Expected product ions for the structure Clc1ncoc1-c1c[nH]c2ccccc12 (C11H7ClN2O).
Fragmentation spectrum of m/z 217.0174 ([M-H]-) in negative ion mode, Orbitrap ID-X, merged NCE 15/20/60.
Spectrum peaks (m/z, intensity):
153.046	999
181.041	99
217.017	194
